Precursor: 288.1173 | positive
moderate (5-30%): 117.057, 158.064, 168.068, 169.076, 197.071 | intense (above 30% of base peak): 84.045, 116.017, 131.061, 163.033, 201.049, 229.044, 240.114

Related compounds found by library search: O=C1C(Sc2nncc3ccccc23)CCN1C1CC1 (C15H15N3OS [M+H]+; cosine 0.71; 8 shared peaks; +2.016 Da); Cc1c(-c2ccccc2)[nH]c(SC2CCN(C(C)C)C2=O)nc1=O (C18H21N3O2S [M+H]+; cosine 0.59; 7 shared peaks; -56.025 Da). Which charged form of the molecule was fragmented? [M+H]+. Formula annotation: C15H17N3OS. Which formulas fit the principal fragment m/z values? 229.044 C12H9N2OS+, 201.049 C11H9N2S+, 163.033 C8H7N2S+, 131.061 C8H7N2+, 116.017 C4H6NOS+. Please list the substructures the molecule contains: lactam; thioether; benzene ring. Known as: 3-(phthalazin-1-ylsulfanyl)-1-(propan-2-yl)pyrrolidin-2-one. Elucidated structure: CC(C)N1CCC(Sc2nncc3ccccc23)C1=O. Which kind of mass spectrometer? Bruker timsTOF Pro 2. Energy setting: 40 eV. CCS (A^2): 162.9.
